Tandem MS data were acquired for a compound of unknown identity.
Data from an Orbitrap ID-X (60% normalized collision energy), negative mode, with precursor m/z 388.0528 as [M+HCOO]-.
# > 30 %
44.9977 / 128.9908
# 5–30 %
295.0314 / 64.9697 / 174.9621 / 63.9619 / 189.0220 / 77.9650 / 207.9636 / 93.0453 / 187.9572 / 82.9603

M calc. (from [M+HCOO]-): 388.0528 - 44.9982 = 343.0546 Da
Accurate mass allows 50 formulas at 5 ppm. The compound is C14H15ClFN3O2S (-3.4 ppm, 8 rings plus double bonds).
Interpreting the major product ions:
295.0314 C13H12ClN2O2S-, loss of C2H4FNO2
207.9636 C6H4ClFNO2S-, loss of C9H12N2O2
128.9908 C6H3ClF-, loss of C9H13N3O4S
93.0453 C5H5N2-, loss of C10H11ClFNO4S
77.9650 NO2S-, loss of C15H16ClFN2O2
64.9697 HO2S-, loss of C15H15ClFN3O2
63.9619 O2S-, loss of C15H16ClFN3O2
Matched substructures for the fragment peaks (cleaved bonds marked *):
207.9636 *N(*)S(=O)(=O)c1cc(Cl)ccc1F
128.9908 *c1cc(Cl)ccc1F
It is 1-(5-chloro-2-fluorobenzenesulfonyl)-3-(1H-imidazol-2-yl)piperidine, C14H15ClFN3O2S; SMILES string O=S(=O)(c1cc(Cl)ccc1F)N1CCCC(c2ncc[nH]2)C1.
